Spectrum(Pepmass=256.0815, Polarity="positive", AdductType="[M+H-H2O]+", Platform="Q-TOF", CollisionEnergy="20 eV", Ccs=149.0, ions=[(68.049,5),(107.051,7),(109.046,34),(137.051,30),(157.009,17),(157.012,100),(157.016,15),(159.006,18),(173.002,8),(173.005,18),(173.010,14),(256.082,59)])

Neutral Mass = 273.0835
Candidate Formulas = C12H16FNO3S (+4.7 ppm), C6H17FN5O2PS (+8.5 ppm), C9H14F3NO5 (+8.7 ppm); 27 CHNOPSFCl formulas within 10 ppm
Formula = C12H16FNO3S
Smiles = Cc1cc(S(=O)(=O)N(CCO)C2CC2)ccc1F
